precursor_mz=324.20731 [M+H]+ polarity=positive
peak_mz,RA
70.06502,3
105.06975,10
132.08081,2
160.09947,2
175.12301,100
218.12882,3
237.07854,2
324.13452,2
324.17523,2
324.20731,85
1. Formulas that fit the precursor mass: C12H27ClFN7 (-0.1 ppm), C20H25N3O (+0.8 ppm), C18H30NO2P (-4.3 ppm), C15H25F4N3 (+4.9 ppm); 9 CHNOPSFCl formulas within 5 ppm
2. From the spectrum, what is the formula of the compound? C20H25N3O
3. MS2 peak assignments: 218.12882 C12H16N3O+; 175.12301 C11H15N2+; 105.06975 C8H9+
4. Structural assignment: C1CN(c2ccccc2)CCN1CC(=O)NCc1ccc(C)cc1
5. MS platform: Orbitrap ID-X
6. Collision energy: NCE 20
